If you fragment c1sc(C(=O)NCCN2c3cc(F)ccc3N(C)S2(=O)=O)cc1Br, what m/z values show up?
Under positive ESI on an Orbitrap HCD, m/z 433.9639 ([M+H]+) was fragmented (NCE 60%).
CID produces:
99.9973: 43; 124.0553: 69; 137.0506: 29; 145.0757: 116; 149.0501: 21; 150.0584: 58; 151.0661: 137; 164.0740: 94; 165.0819: 389; 188.9000: 999; 231.9426: 43
